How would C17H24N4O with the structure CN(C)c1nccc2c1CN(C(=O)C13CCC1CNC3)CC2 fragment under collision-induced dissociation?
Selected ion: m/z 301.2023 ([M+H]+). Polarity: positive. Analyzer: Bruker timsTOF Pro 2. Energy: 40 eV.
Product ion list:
**LARGE, over 30%** 163.1238 [C10H15N2+], 96.0820 [C6H10N+], 161.1082 [C10H13N2+], 149.1080 [C9H13N2+], 178.1344 [C10H16N3+]
**MEDIUM, 5 to 30%** 94.0661 [C6H8N+], 147.0927 [C9H11N2+], 118.0660 [C8H8N+], 81.0584 [C5H7N+], 79.0553 [C6H7+], 176.1188 [C10H14N3+]
**SMALL, up to 5%** 120.0814 [C8H10N+]
CCS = 174.3
